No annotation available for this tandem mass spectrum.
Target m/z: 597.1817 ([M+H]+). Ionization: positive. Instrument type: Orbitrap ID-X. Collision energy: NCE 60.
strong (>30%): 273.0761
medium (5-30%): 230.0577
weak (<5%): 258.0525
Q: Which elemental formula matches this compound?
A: C27H32O15
Q: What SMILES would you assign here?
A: COc1cc(OC2OC(COC3OC(CO)C(O)C(O)C3O)C(O)C(O)C2O)c2c(c1)cc(O)c1c(=O)cc(C)oc12
Q: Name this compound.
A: Isorubrofusarin-6-O-|A-gentiobioside
